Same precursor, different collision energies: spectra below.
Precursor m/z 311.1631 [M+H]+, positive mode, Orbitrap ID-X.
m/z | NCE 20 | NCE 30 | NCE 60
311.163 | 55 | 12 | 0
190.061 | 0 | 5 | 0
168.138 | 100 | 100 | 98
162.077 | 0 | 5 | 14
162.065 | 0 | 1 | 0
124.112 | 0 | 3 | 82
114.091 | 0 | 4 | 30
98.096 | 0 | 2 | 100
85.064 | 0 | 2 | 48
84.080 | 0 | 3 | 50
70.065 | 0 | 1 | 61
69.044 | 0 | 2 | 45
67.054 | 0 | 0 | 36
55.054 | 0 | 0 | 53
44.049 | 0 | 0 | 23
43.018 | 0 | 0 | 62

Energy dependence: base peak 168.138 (C10H18NO+) at low CE -> 98.096 (C6H12N+) at high CE.
FRAGMENTS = 168.138 C10H18NO+; 124.112 C8H14N+; 114.091 C6H12NO+; 98.096 C6H12N+; 85.064 C5H9O+; 84.080 C5H10N+; 70.065 C4H8N+; 67.054 C5H7+
FORMULA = C15H23ClN4O
SMILES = CN(c1ncc(Cl)cn1)C1CCN(CC2CCCO2)CC1
NAME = 5-chloro-N-methyl-N-{1-[(oxolan-2-yl)methyl]piperidin-4-yl}pyrimidin-2-amine
